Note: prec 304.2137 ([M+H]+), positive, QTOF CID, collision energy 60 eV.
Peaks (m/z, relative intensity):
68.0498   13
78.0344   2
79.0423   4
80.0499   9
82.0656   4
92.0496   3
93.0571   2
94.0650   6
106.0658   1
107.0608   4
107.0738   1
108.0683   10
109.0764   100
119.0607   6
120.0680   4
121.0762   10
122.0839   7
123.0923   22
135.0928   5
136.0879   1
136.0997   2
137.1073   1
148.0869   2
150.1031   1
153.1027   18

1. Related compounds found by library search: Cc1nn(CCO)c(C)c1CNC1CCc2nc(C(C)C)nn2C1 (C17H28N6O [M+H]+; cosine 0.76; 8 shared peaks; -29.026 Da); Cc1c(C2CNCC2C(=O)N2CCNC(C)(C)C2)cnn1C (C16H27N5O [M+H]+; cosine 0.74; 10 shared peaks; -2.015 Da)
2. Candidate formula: C16H25N5O
3. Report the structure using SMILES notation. Cc1nn(CCO)c(C)c1CNCc1ccnc(N(C)C)c1
4. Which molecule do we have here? 2-{4-[({[2-(dimethylamino)pyridin-4-yl]methyl}amino)methyl]-3,5-dimethyl-1H-pyrazol-1-yl}ethan-1-ol
